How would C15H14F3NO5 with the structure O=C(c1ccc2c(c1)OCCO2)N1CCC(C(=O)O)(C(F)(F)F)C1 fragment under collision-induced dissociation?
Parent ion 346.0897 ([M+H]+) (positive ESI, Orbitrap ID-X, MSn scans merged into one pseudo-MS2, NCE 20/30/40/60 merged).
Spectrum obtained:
s (over 30%): 107.013 [C6H3O2+],163.039 [C9H7O3+]
m (5 to 30%): 51.023 [C4H3+],55.018 [C3H3O+],79.018 [C5H3O+],79.054 [C6H7+],95.049 [C6H7O+],146.041 [C6H6F2NO+],153.054,228.048,346.089 [C15H15F3NO5+]
w (up to 5%): 118.046 [C5H6F2N+]
